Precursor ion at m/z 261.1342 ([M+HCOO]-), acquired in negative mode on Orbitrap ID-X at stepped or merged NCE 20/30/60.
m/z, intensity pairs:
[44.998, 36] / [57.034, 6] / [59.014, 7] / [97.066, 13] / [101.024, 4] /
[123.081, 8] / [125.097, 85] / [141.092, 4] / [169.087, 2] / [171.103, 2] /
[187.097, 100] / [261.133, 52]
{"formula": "C11H20O4", "smiles": "C(CCCC)C(O)C1CC(CO)OC1=O"}
